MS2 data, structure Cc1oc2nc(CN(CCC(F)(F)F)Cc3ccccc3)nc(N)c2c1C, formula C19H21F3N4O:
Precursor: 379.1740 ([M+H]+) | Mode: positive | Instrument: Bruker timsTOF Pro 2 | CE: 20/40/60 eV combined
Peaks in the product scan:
# Major (>30%)
91.055 379.175
# Moderate (5-30%)
176.083 287.113
# Minor (<5%)
135.056 149.072 161.072 219.105 247.100 267.108
